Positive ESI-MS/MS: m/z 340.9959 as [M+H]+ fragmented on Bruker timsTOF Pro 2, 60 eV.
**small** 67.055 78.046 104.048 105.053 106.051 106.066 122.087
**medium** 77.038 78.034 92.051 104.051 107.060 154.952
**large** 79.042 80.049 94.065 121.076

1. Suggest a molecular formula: C13H13BrN2O2S
2. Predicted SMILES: CC(NS(=O)(=O)c1ccccc1Br)c1ccncc1
